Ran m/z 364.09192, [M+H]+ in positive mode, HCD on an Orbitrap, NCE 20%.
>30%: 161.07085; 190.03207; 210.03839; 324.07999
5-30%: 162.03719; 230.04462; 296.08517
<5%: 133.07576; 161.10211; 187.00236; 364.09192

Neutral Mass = 363.0853
Formula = C17H15F2N3O2S
Smiles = O=C(NCCn1cc(-c2ccoc2)cn1)c1ccccc1SC(F)F
